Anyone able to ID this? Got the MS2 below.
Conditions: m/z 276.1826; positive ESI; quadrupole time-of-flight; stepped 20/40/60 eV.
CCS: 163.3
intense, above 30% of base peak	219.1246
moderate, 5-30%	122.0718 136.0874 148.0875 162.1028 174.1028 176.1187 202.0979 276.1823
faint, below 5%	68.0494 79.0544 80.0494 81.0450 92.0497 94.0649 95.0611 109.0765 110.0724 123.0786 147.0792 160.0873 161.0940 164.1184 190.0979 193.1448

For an [M+H]+ ion, the uncharged species has mass 276.1826 - 1.0073 = 275.1753 Da.
8 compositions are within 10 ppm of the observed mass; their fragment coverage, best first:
C14H21N5O +2.6 ppm, 100%
C12H26N3O2P -3.4 ppm, 62%
C13H25NO5 +7.5 ppm, 56%
C13H26ClN3O -4.1 ppm, 55%
C9H21F4N5 +7.3 ppm, 54%
C14H21N5O (+2.6 ppm, RDBE 7) gives the best fit to the product ions.
Can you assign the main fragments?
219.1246 C11H15N4O+, loss of C3H7N
176.1187 C10H14N3+, loss of C4H8N2O
174.1028 C10H12N3+, loss of C4H10N2O
162.1028 C9H12N3+, loss of C5H10N2O
122.0718 C6H8N3+, loss of C8H14N2O
Fragmentation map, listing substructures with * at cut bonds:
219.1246 *C(=O)N1CCCC(c2n[nH]c(C3CC3)n2)C1
176.1187 *CCCC(C*)c1n[nH]c(C2CC2)n1
174.1028 *CCCC(C*)c1n[nH]c(C2CC2)n1
122.0718 *C(*)c1n[nH]c(C2CC2)n1
In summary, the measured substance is C1CC1c1nc(C2CCCN(C(=O)NC3CC3)C2)n[nH]1, of composition C14H21N5O.
